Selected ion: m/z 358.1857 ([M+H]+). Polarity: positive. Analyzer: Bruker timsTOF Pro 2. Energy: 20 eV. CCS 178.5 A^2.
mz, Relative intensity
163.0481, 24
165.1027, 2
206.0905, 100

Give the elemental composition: C16H22F3N5O. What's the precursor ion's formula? C16H23F3N5O+. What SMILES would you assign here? CN(Cc1nccn1CC(F)(F)F)CC1CCOC1c1cnn(C)c1.
